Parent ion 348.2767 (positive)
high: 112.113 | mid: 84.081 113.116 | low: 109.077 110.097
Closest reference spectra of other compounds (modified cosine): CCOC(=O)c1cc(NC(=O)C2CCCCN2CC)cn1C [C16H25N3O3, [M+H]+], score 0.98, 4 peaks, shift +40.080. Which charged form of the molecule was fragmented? [M+H]+. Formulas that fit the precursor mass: C16H34FN5O2 (-0.7 ppm), C19H33N5O (+2.6 ppm), C19H41NS2 (+4.0 ppm); 7 CHNOPSFCl formulas within 10 ppm. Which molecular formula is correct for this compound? C19H33N5O. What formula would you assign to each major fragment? 112.113 C7H14N+; 109.077 C6H9N2+; 84.081 C5H10N+. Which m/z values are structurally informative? 84.081 = tetrahydropyridinium (piperidine type). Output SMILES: C1CN(Cc2nccn2CC)CCN(C(=O)C2CCCCN2CC)C1. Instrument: Bruker timsTOF Pro 2. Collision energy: 60 eV. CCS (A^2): 179.8.
